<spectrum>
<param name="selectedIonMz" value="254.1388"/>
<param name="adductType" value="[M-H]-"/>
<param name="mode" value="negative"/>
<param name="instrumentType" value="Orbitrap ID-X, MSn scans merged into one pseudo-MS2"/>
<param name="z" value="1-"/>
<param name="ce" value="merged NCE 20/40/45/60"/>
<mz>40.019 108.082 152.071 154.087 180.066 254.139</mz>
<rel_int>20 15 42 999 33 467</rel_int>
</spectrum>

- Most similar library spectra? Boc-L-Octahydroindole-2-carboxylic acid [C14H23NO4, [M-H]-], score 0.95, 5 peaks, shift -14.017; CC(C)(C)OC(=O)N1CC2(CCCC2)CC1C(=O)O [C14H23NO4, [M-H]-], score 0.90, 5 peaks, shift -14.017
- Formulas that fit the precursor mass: C8H22ClN5O2 (-0.5 ppm), C14H22FNS (+1.5 ppm), C11H23F2NOS (-3.0 ppm), C13H21NO4 (-3.8 ppm); 5 CHNOPSFCl formulas within 5 ppm
- Elemental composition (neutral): C13H21NO4
- Which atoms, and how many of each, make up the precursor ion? C13H20NO4-
- Which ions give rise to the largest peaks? 180.066 C9H10NO3-, 154.087 C8H12NO2-, 152.071 C8H10NO2-
- Into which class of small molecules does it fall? Organic acids and derivatives / Carboxylic acids and derivatives
- Compound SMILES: CC(C)(C)OC(=O)N1C(C(=O)O)CC2CCCC21
